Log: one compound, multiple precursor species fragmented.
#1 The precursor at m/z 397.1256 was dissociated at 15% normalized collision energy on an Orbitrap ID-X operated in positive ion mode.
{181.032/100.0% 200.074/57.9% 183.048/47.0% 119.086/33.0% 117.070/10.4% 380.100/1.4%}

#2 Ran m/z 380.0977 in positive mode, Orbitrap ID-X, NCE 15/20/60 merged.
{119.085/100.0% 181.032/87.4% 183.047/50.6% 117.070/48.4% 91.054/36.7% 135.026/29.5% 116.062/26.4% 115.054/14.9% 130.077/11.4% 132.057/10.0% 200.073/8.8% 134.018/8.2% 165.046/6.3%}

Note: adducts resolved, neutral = 379.0918 from 397.1256 as [M+NH4]+, 379.0904 from 380.0977 as [M+H]+.
From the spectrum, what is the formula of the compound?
C18H21NO4S2
Label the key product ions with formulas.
from the [M+NH4]+ precursor, 200.074 C9H14NO2S+, 183.048 C9H11O2S+, 181.032 C9H9O2S+, 119.086 C9H11+, 117.070 C9H9+
Give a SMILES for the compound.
Cc1ccc(CCS(=O)(=O)NC2CS(=O)(=O)Cc3ccccc32)cc1
